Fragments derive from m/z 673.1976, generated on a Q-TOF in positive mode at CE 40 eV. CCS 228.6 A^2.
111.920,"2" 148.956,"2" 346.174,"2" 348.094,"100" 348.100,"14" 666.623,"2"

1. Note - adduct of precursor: [2M+Na]+
2. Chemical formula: C15H14F3N3O2
3. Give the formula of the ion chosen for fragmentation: C30H28F6N6NaO4+
